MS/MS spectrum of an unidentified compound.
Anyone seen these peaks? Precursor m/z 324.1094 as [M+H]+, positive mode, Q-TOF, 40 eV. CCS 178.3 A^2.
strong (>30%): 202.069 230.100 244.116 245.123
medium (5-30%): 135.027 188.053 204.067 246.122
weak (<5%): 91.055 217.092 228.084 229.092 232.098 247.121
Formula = C16H21NO2S2
Smiles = c1(C(C)(C)S(C)(=O)=O)nc(-c2ccc(C(C)C)cc2)cs1
